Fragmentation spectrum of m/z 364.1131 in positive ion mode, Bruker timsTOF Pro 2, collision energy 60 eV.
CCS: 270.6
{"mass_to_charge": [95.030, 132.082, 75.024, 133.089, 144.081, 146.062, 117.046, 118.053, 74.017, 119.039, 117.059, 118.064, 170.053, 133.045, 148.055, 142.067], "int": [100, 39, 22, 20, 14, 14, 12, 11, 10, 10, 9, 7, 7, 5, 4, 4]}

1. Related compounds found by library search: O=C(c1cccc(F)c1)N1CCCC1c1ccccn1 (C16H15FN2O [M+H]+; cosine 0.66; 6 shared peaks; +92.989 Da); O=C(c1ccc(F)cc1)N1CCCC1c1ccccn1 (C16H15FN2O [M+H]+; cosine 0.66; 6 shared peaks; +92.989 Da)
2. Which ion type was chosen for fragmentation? [M+NH4]+
3. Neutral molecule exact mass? 346.0787
4. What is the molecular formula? C17H15FN2O3S
5. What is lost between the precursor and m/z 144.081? C7H9FN2O3S
6. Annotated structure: CC(C)(C#N)C(=O)Nc1ccc(S(=O)(=O)c2ccc(F)cc2)cc1
